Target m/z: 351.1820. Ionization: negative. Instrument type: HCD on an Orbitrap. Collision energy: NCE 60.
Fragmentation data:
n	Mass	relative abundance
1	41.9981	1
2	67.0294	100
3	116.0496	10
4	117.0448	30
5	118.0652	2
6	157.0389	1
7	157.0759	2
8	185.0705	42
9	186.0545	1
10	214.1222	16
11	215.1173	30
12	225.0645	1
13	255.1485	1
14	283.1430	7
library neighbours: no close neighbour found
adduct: [M-H]-
formula: C20H24N4O2
name: 3,3-DIMETHYL-N-(4-{5-METHYL-4-[(1H-PYRAZOL-1-YL)METHYL]-1,3-OXAZOL-2-YL}PHENYL)BUTANAMIDE
smiles: Cc1oc(-c2ccc(NC(=O)CC(C)(C)C)cc2)nc1Cn1cccn1
